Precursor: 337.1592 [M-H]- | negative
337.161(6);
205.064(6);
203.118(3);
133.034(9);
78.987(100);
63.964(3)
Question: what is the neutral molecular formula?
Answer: C17H26N2O3S
Question: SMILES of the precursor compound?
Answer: CC(NC(=O)NCC1(S(C)(=O)=O)CCC1)C(C)c1ccccc1
Question: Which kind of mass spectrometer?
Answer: Bruker timsTOF Pro 2
Question: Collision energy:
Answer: 20 eV
Question: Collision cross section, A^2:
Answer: 184.8
